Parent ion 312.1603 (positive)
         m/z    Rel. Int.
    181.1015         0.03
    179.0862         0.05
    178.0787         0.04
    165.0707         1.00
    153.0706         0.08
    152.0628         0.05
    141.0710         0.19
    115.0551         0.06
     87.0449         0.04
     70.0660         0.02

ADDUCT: [M+H]+
NEUTRAL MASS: 311.1521
FORMULA: C19H21NO3
FRAGMENTS: 179.0862 C14H11+, 178.0787 C14H10+, 165.0707 C13H9+, 153.0706 C12H9+, 152.0628 C12H8+, 141.0710 C11H9+, 87.0449 C4H7O2+
RDBE: 10
SMILES: c1ccc(C2CCCN2C(=O)C2COCCO2)c2ccccc12
INSTRUMENT: Bruker timsTOF Pro 2
COLLISION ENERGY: 60 eV
CCS: 171.2
